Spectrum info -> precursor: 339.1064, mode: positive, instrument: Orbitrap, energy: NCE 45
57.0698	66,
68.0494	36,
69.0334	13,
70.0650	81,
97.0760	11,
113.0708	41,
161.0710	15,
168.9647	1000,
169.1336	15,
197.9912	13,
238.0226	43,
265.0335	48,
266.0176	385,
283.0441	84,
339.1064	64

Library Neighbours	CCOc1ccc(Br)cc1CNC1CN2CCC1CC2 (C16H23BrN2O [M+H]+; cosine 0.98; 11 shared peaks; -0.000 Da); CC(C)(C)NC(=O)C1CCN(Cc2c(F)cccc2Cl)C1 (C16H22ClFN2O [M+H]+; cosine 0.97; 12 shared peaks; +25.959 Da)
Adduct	[M+H]+
Formula	C16H23BrN2O
Fragments	283.0441 C12H16BrN2O+, 266.0176 C12H13BrNO+, 168.9647 C7H6Br+, 70.0650 C4H8N+, 57.0698 C4H9+
Smiles	c1(Br)ccccc1CN1CCC(C(=O)NC(C)(C)C)C1
